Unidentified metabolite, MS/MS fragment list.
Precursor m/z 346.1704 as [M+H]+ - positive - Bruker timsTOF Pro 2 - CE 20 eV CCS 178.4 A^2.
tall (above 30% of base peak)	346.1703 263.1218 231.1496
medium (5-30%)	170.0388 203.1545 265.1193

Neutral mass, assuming [M+H]+: 346.1704 - 1.0073 = 345.1631 Da.
Taking C17H23N5OS from the 45 candidates at 10 ppm (+2.3 ppm error, RDBE 9).
Assign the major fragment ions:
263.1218 C14H19N2OS+, loss of C3H5N3
231.1496 C14H19N2O+, loss of C3H5N3S
203.1545 C13H19N2+, loss of C4H5N3OS
170.0388 C6H8N3OS+, loss of C11H16N2
The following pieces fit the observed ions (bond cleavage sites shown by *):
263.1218 *SC(C)C(=O)Nc1ccccc1N1CCCCC1
231.1496 *C(C)C(=O)Nc1ccccc1N1CCCCC1
170.0388 *C(=O)C(C)Sc1nncn1C
Result: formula C17H23N5OS, SMILES CC(Sc1nncn1C)C(=O)Nc1ccccc1N1CCCCC1
